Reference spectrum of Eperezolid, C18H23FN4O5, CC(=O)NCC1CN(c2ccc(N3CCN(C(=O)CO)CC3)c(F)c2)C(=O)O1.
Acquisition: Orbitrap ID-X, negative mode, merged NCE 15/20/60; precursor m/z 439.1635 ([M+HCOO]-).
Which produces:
439.1621	174
349.1665	999
137.0517	49
44.9977	953
